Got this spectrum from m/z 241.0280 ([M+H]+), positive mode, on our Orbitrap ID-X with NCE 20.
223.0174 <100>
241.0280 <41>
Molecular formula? C9H8N2O4S. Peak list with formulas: 223.0174 C9H7N2O3S+. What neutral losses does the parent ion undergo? H2O (water) to 223.0174. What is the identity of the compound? 3-methanesulfonylimidazo[1,5-a]pyridine-1-carboxylic acid. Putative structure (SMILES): CS(=O)(=O)c1nc(C(=O)O)c2ccccn12.
